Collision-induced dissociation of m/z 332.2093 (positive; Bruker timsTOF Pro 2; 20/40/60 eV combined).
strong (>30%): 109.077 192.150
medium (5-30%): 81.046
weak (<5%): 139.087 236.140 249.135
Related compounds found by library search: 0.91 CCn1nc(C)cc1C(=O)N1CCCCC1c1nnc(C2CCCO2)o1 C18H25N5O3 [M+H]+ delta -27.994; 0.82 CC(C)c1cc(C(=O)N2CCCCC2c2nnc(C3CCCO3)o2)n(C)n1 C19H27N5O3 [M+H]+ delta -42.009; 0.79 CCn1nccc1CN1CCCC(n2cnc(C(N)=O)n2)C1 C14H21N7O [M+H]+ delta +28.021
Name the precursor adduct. [M+H]+
What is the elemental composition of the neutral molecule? C17H25N5O2
Name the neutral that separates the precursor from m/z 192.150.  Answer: C6H8N2O2
Top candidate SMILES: CCn1nccc1CN1CCCCC1c1nnc(C2CCCO2)o1
